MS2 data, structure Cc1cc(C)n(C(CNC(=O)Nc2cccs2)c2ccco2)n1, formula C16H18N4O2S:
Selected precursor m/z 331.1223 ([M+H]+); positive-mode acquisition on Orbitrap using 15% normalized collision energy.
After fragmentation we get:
w 0-5% | 97.0759 100.0214 136.0392 167.0273
m 5-30% | 110.0599 153.0116 331.1220
s 30-100% | 235.0534
